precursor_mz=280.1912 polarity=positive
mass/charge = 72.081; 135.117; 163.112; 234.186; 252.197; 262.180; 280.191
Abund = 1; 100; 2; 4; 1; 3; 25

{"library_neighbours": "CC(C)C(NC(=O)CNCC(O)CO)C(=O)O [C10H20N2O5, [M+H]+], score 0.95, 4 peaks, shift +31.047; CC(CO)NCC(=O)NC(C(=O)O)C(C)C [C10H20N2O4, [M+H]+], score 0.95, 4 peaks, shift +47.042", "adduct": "[M+H]+", "formula": "C16H25NO3", "fragments": "234.186 C15H24NO+; 135.117 C10H15+", "neutral_losses": "CH2O2 (formic acid (or H2O + CO)) to 234.186", "rdbe": "5", "smiles": "C1C2CC3CC(C2)CC1(C(=O)NC(C(=O)O)C(C)C)C3", "name": "2-[(adamantan-1-yl)formamido]-3-methylbutanoic acid", "instrument": "Bruker timsTOF Pro 2", "collision_energy": "20 eV", "ccs": "166.5"}
